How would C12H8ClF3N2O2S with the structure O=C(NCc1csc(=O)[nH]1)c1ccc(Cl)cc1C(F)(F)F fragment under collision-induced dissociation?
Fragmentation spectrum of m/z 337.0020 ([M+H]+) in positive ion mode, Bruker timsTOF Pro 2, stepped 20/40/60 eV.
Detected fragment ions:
Ion m/z	Intensity	ion
114.001	45	C4H4NOS+
163.992	22
178.988	66	C7H3ClF3+
183.996	7	C8H4ClFNO+
204.003	23
206.982	100
224.009	39	C8H6ClF3NO+
337.003	19	C12H9ClF3N2O2S+
Collision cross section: 169.2
